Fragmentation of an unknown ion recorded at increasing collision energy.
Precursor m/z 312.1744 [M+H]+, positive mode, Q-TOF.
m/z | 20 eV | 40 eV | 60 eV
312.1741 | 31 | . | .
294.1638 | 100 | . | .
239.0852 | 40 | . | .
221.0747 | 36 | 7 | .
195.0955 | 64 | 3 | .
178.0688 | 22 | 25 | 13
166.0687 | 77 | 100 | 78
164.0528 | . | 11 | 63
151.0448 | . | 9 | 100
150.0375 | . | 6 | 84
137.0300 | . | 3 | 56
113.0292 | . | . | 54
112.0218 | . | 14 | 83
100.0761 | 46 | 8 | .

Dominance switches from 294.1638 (C15H24N3OS+) to 151.0448 (C8H9NS+) across the collision energy range.
fragments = 294.1638 C15H24N3OS+, 239.0852 C11H15N2O2S+, 221.0747 C11H13N2OS+, 195.0955 C10H15N2S+, 178.0688 C10H12NS+, 166.0687 C9H12NS+, 164.0528 C9H10NS+, 151.0448 C8H9NS+
formula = C15H25N3O2S
smiles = C1CN(C(=O)N(C)C(C)C)CCC1(O)Cc1nc(C)cs1
